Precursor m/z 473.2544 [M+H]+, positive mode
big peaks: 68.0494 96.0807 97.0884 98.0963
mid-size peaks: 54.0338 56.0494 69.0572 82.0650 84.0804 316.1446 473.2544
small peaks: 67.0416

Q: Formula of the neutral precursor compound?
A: C28H32N4O3
Q: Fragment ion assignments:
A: 98.0963 C6H12N+; 97.0884 C6H11N+; 96.0807 C6H10N+; 84.0804 C5H10N+; 82.0650 C5H8N+; 69.0572 C4H7N+; 68.0494 C4H6N+; 54.0338 C3H4N+
Q: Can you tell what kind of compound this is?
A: Benzenoids / Phenol ethers
Q: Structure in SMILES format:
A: C1=CCOCc2cc(ccc2OCCN2CCCC2)Nc2nccc(n2)-c2cccc(c2)COC1
Q: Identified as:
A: Pacritinib
Q: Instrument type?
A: Orbitrap ID-X, MSn scans merged into one pseudo-MS2
Q: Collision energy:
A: stepped or merged NCE 20/40/45/60
